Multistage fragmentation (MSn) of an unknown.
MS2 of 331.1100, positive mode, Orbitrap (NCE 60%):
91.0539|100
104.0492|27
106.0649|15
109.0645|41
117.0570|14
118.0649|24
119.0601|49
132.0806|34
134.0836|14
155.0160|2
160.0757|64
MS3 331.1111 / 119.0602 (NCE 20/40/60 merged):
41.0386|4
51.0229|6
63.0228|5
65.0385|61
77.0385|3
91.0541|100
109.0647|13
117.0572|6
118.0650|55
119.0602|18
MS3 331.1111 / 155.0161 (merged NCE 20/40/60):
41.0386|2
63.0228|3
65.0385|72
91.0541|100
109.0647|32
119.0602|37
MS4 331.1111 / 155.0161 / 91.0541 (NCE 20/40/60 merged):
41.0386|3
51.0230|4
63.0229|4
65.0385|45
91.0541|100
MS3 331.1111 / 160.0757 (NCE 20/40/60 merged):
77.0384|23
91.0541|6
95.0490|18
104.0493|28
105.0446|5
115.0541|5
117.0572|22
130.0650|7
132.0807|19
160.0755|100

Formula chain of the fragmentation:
C17H19N2O3S+, minus C10H12N2O gives C7H7O2S+, minus O2S gives C7H7+
C17H19N2O3S+, minus C7H9NO2S gives C10H10NO+
Which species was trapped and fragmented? [M+H]+
What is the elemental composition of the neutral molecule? C17H18N2O3S
Deduced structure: Cc1ccc(S(=O)(=O)NC2CC(=O)N(c3ccccc3)C2)cc1
